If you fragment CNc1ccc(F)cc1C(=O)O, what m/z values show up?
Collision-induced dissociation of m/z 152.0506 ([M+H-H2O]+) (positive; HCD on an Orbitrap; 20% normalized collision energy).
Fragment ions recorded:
97.0445 10 C6H6F+
109.0446 4 C7H6F+
123.0239 4 C7H4FO+
124.0555 53 C7H7FN+
134.0399 6 C8H5FN+
152.0505 100 C8H7FNO+
